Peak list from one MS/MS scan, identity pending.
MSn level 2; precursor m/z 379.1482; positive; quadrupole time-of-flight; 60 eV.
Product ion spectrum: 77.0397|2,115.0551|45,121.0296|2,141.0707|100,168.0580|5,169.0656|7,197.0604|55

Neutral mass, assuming [M+H]+: 379.1482 - 1.0073 = 378.1409 Da.
Formula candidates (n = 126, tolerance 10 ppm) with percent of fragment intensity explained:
C18H25ClF2O4 -0.1 ppm, 100%
C15H22N8S2 +0.1 ppm, 100%
C22H22N2O2S +1.9 ppm, 100%
C14H18N8O5 +2.4 ppm, 100%
Fragments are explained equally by C22H22N2O2S and C15H22N8S2; identified formula C22H22N2O2S (+1.9 ppm, RDBE 13).
Taking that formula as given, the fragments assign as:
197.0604 C13H9O2+, loss of C9H14N2S
169.0656 C12H9O+, loss of C10H14N2OS
168.0580 C12H8O+, loss of C10H15N2OS
141.0707 C11H9+, loss of C11H14N2O2S
Spectrum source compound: Cc1cnc(C2CCN(C(=O)c3ccc(Oc4ccccc4)cc3)CC2)s1, C22H22N2O2S.
